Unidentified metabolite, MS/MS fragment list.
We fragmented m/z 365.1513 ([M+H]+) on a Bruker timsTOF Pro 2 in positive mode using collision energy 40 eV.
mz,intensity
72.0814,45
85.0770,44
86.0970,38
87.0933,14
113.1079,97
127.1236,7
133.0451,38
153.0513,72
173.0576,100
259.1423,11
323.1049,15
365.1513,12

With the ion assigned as [M+H]+, the free molecule has mass 365.1513 - 1.0073 = 364.1440.
formula_candidates=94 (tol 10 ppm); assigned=C16H23F3N2O2S; error=+2.2 ppm; rdbe=5
Fragment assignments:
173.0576 C9H8F3+, loss of C7H16N2O2S
153.0513 C9H7F2+, loss of C7H17FN2O2S
133.0451 C9H6F+, loss of C7H18F2N2O2S
113.1079 C6H13N2+, loss of C10H11F3O2S
86.0970 C5H12N+, loss of C11H12F3NO2S
85.0770 C4H9N2+, loss of C12H15F3O2S
72.0814 C4H10N+, loss of C12H14F3NO2S
Fragment-to-structure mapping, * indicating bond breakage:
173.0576 *CCc1ccc(C(F)(F)F)cc1
85.0770 *N1CCN(*)CC1
Answer: C16H23F3N2O2S, CC(C)N1CCN(S(=O)(=O)CCc2ccc(C(F)(F)F)cc2)CC1
